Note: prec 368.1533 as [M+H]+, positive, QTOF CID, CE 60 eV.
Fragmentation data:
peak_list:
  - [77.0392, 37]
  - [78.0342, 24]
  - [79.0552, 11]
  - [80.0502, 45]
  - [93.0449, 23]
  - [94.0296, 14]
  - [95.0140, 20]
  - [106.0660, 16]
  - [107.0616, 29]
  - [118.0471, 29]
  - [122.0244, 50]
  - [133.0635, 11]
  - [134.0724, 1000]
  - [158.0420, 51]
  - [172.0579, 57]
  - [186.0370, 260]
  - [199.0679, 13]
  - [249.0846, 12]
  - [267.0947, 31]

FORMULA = C16H19F2N5O3
SMILES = C1C(NC(=O)c2ccc(OCC(F)F)nc2)CCc2nc(COC)nn21
